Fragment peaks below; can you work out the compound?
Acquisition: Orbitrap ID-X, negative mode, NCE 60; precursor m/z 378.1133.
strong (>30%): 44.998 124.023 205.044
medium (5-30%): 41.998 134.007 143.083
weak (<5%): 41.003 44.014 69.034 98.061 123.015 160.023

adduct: [M+HCOO]-
formula: C16H19N3O3S
smiles: c12ccccc1nc(CCC(=O)N1CCC(O)(C(N)=O)CC1)s2
